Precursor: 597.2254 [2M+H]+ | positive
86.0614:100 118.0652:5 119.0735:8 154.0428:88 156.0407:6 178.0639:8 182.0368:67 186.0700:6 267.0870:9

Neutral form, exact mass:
298.1084
Which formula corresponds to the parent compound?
C14H19ClN2O3
Resolved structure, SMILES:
N1CCOCC1C(=O)NCC(OC)c1ccccc1Cl
Q: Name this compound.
N-[2-(2-chlorophenyl)-2-methoxyethyl]morpholine-3-carboxamide
Instrument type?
Bruker timsTOF Pro 2
Collision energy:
60 eV
CCS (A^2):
233.9
